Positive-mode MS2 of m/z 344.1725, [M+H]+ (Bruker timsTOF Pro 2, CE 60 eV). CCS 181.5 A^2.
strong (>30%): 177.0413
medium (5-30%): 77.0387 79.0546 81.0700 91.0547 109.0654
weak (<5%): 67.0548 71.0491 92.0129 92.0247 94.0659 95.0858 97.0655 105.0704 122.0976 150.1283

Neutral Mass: 343.1644
Precursor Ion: C17H22N5O3+
Fragments: 177.0413 C7H5N4O2+, 81.0700 C6H9+, 79.0546 C6H7+
Formula: C17H21N5O3
Rdbe: 10
Groups: amide; pyrazole; pyrimidine
Smiles: Cn1cnc2c(C(=O)N3CC4(CCC4)C3C3CCCO3)n[nH]c2c1=O
